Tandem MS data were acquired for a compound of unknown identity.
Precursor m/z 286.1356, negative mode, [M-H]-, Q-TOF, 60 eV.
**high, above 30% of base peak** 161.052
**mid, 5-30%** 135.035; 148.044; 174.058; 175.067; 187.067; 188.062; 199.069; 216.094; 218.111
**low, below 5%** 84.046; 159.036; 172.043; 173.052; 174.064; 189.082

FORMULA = C16H18FN3O
SMILES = O=C(C1CC1)N1CCC(c2nc3c(F)cccc3[nH]2)CC1
